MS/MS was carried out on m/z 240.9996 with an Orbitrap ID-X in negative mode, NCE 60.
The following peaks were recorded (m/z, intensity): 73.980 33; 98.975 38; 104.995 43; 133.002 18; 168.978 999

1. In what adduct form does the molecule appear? [M-H]-
2. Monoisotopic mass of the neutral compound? 242.0070
3. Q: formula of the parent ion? C7H5ClF3N2O2-
4. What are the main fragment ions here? 168.978 C4HClF3N2-, 98.975 C3ClN2-
5. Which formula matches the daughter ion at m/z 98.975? C3ClN2-
6. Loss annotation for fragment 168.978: C3H4O2
7. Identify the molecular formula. C7H6ClF3N2O2
8. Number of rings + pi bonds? 4
9. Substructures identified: carboxylic acid; pyrazole; trifluoromethyl; aryl chloride
10. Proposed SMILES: O=C(O)CCn1cc(Cl)c(C(F)(F)F)n1
